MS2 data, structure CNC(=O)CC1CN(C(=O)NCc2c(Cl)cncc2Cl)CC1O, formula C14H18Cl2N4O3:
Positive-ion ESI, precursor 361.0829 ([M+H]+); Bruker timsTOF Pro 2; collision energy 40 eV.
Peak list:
Peak m/z | Int. | annotation
68.050 | 45 | C4H6N+
82.066 | 125 | C5H8N+
92.050 | 47 | C6H6N+
98.061 | 104 | C5H8NO+
100.076 | 44 | C5H10NO+
110.061 | 346 | C6H8NO+
111.045 | 82 | C6H7O2+
124.076 | 82 | C7H10NO+
128.071 | 175 | C6H10NO2+
159.114 | 116 | C7H15N2O2+
159.972 | 57 | C6H4Cl2N+
185.093 | 999 | C8H13N2O3+
CCS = 178.2
